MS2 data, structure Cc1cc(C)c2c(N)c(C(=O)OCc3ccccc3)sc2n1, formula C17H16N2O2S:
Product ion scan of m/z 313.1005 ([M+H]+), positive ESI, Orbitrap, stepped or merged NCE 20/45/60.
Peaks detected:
313.1009=1.000
205.0430=0.381
178.0559=0.364
177.0481=0.354
91.0540=0.344
150.0371=0.093
145.0759=0.054
269.1109=0.036
